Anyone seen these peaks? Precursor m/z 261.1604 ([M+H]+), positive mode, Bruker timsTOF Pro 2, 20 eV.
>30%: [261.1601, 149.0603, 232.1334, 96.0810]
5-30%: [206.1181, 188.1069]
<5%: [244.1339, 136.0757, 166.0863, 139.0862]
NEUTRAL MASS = 260.1525
PRECURSOR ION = C15H21N2O2+
FORMULA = C15H20N2O2
SMILES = NC1CC12CC(NC(=O)c1cc3c(o1)CCCC3)C2
NAME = N-{1-aminospiro[2.3]hexan-5-yl}-4,5,6,7-tetrahydro-1-benzofuran-2-carboxamide
